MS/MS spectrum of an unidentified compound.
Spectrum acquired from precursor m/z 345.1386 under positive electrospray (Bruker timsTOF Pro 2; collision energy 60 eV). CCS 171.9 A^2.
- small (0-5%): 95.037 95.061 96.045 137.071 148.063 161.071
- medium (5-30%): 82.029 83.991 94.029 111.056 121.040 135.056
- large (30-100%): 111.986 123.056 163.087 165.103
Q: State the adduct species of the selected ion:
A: [M+H]+
Q: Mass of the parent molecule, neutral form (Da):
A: 344.1307
Q: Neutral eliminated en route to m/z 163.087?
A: C8H10N2OS
Q: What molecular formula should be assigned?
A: C17H20N4O2S
Q: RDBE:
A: 10
Q: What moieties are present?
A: amide, aniline nitrogen, pyridine, pyrrolidine
Q: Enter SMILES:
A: O=C(c1ccsn1)N1CCC(Oc2cccnc2N2CCCC2)C1
Q: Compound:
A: 2-(pyrrolidin-1-yl)-3-{[1-(1,2-thiazole-3-carbonyl)pyrrolidin-3-yl]oxy}pyridine
